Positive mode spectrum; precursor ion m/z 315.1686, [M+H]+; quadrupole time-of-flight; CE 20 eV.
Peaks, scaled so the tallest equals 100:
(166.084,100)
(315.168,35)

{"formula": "C16H21F3N2O", "smiles": "Cc1cc(C)cc(NC(=O)CN2CCCC(C(F)(F)F)C2)c1"}
